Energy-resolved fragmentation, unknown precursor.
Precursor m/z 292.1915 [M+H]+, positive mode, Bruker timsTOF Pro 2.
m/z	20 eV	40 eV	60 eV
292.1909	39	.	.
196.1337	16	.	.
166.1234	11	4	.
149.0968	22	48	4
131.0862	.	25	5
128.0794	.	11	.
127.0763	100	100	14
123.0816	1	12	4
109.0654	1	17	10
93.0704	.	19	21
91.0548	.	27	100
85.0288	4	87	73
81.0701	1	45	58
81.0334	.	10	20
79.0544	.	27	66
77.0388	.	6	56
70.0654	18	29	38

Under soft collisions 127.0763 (C7H11O2+) leads; under hard collisions 91.0548 (C7H7+) leads.
Fragments: 196.1337 C11H18NO2+; 166.1234 C10H16NO+; 149.0968 C10H13O+; 131.0862 C10H11+; 127.0763 C7H11O2+; 123.0816 C8H11O+; 109.0654 C7H9O+; 93.0704 C7H9+
Formula: C17H25NO3
Smiles: CCc1ccc(C2CCCN2C(=O)CCC2CCCO2)o1
